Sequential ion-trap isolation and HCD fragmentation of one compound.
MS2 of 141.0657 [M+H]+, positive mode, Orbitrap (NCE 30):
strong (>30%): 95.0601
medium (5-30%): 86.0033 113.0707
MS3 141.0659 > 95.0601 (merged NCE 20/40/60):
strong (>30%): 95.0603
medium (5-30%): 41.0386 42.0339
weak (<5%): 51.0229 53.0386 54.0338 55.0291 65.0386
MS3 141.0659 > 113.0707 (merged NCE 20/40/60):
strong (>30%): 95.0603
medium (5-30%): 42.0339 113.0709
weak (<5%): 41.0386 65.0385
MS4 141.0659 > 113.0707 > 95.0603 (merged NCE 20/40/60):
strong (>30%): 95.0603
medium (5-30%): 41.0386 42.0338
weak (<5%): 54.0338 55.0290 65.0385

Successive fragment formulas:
C6H9N2O2+ -(CH2O2)-> C5H7N2+
C6H9N2O2+ -(CO)-> C5H9N2O+ -(H2O)-> C5H7N2+
Formula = C6H8N2O2
Smiles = Cc1cc(CC(=O)O)n[nH]1
